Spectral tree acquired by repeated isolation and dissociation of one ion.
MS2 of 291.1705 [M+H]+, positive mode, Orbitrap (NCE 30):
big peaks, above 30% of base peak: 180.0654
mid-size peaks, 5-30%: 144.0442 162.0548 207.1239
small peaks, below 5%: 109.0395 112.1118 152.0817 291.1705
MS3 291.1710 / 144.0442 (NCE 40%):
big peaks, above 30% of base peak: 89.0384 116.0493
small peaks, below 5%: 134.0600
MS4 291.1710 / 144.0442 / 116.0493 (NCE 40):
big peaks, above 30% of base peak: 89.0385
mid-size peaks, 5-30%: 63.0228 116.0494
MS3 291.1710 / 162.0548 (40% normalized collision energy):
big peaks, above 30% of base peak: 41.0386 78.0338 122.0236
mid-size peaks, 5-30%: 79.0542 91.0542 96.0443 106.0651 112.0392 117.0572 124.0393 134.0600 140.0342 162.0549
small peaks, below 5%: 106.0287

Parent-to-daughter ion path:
C16H23N2O3+, minus C7H17NO2 gives C9H6NO+, minus CO gives C8H6N+
C16H23N2O3+, minus C7H15NO gives C9H8NO2+
Q: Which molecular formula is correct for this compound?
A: C16H22N2O3
Q: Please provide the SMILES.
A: CC1CN(C(=O)c2cccn(C3CC3)c2=O)C(C)C(C)O1
